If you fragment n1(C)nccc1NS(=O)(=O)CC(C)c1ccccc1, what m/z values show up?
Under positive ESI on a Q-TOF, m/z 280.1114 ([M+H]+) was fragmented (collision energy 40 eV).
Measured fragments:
(98.0715; 21) [C4H8N3+]
(96.0557; 4) [C4H6N3+]
(91.0543; 100) [C7H7+]
(83.0480; 2)
(81.0449; 3) [C4H5N2+]
